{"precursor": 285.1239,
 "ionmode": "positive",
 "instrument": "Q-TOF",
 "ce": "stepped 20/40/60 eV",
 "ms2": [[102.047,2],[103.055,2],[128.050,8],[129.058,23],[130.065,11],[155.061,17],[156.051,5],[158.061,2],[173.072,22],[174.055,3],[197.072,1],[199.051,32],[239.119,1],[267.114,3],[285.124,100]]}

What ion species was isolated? [M+H]+
Which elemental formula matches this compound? C16H16N2O3
Substructures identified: carboxylic acid; amide; benzene ring; pyridine
Assigned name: 2-(quinoline-6-amido)cyclopentane-1-carboxylic acid
Putative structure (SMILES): O=C(NC1CCCC1C(=O)O)c1ccc2ncccc2c1
